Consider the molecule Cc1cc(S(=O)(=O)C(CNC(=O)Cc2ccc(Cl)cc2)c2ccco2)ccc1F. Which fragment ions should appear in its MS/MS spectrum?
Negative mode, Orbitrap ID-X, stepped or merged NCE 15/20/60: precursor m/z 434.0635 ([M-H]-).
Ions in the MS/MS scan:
253.0332(0.78) 173.0070(1.00)
168.0213(0.26)[C8H7ClNO-] 109.0452(0.44)[C7H6F-]
41.9980(0.21)[CNO-]
